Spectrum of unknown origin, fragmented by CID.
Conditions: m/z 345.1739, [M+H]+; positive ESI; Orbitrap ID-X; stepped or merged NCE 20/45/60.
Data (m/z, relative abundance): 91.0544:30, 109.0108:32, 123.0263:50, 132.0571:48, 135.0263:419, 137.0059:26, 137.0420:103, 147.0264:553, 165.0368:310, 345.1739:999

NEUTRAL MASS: 344.1671
PRECURSOR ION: C18H25N4OS+
FRAGMENTS: 165.0368 C9H9OS+, 147.0264 C9H7S+, 137.0420 C8H9S+, 135.0263 C8H7S+, 132.0571 C9H8O+, 123.0263 C7H7S+, 109.0108 C6H5S+
FORMULA: C18H24N4OS
RDBE: 9
GROUPS: amide; aniline nitrogen; thioether; benzene ring; piperazine; imidazole
SMILES: CCSc1ccccc1C(=O)N1CCN(c2nccn2CC)CC1
